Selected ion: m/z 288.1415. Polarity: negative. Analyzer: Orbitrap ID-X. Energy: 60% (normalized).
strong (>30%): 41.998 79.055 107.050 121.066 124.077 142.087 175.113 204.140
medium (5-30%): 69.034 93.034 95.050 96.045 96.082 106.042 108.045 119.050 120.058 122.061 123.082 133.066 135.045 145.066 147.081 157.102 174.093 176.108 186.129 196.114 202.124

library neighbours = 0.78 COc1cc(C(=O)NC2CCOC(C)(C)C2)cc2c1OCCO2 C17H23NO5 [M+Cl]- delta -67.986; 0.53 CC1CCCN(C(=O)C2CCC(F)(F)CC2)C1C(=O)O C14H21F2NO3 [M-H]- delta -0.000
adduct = [M-H]-
formula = C14H21F2NO3
precursor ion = C14H20F2NO3-
rdbe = 4
groups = carboxylic acid, amide, piperidine
smiles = O=C(O)CC1CCN(C(=O)C2CCC(F)(F)CC2)CC1
